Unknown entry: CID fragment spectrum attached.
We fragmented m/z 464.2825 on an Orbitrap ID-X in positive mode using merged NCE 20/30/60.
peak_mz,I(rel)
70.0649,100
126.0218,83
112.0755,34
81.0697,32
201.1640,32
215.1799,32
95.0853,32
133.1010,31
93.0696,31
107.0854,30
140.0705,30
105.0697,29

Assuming [M+H-2H2O]+, what neutral mass results? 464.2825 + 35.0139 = 499.2964 Da.
Mass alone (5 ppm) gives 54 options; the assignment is C26H45NO6S, error -0.8 ppm, RDBE 5.
Candidate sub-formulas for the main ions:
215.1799 C16H23+, loss of C10H19NO4S
201.1640 C15H21+, loss of C11H21NO4S
133.1010 C10H13+, loss of C16H29NO4S
126.0218 C2H8NO3S+, loss of C24H34O
112.0755 C6H10NO+, loss of C20H32O3S
95.0853 C7H11+, loss of C19H31NO4S
93.0696 C7H9+, loss of C19H33NO4S
81.0697 C6H9+, loss of C20H33NO4S
70.0649 C4H8N+, loss of C22H34O4S
Classification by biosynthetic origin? Terpenoids; Steroids
It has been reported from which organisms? Homo sapiens
Annotation: CC(CCC(=O)NCCS(=O)(=O)O)C1CCC2C3C(O)CC4CC(O)CCC4(C)C3CCC12C, C26H45NO6S
